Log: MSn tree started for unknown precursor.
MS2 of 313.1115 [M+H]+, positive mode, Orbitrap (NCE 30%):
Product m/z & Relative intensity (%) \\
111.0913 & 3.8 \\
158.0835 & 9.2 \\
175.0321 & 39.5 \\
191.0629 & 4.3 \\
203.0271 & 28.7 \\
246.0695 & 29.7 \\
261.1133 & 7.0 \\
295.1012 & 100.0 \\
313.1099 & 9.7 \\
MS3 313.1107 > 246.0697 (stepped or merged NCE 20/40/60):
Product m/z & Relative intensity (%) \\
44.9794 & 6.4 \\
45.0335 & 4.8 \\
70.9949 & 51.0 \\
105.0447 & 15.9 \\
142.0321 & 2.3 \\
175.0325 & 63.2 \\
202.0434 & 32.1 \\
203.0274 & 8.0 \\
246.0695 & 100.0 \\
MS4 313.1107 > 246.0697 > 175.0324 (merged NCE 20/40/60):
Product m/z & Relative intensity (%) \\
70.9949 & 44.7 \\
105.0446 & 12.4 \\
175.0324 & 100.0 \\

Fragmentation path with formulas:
C16H17N4OS+ -(C4H5N)-> C12H12N3OS+ -(C3H5NO)-> C9H7N2S+
- Formula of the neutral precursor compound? C16H16N4OS
- Structure, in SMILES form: O=C(Cc1csc(-c2ccccn2)n1)NCCn1cccc1
